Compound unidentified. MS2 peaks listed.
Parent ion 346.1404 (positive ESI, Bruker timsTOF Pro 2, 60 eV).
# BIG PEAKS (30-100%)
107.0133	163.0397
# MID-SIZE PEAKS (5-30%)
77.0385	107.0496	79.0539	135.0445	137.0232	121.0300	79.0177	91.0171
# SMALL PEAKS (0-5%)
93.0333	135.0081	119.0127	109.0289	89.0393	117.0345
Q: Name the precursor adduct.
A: [M+H]+
Q: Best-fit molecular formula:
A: C17H19N3O5
Q: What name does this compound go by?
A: (2R,6R)-4-(2,3-dihydro-1,4-benzodioxine-5-carbonyl)-2-methyl-6-(5-methyl-1,3,4-oxadiazol-2-yl)morpholine
Q: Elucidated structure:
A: O1C(C)CN(C(=O)c2cccc3c2OCCO3)CC1c1nnc(C)o1
